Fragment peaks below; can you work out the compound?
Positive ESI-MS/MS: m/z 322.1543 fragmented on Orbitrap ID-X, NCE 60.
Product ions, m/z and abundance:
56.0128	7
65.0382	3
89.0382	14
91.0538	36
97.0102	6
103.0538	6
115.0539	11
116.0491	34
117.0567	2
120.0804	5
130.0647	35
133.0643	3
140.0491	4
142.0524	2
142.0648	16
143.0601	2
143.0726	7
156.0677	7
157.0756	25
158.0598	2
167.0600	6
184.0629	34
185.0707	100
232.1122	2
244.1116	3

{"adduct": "[M+H]+", "precursor_ion": "C19H20N3O2+", "formula": "C19H19N3O2", "smiles": "OC(CNCc1cccc(Oc2ncccn2)c1)c1ccccc1"}
